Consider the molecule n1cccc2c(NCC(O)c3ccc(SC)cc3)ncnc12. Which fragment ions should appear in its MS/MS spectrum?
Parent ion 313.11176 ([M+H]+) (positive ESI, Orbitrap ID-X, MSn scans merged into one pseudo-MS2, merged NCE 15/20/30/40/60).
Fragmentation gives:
ProductMz	164.02761	171.06648	218.07462	220.08694	247.09779	280.07780	295.10094	313.11142
Int.	109	161	223	200	151	89	999	241
